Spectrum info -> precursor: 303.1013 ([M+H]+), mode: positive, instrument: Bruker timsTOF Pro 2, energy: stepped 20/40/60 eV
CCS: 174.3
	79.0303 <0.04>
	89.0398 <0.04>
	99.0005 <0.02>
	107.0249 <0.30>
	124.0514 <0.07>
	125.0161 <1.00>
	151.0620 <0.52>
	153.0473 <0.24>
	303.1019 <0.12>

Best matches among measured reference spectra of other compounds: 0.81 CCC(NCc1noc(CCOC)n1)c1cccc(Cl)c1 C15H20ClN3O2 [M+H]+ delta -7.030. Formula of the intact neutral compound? C15H15ClN4O. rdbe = 10. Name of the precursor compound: N-[1-(4-chlorophenyl)propyl]-3-methyl-[1,2]oxazolo[5,4-d]pyrimidin-4-amine. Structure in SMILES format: CCC(Nc1ncnc2onc(C)c12)c1ccc(Cl)cc1.
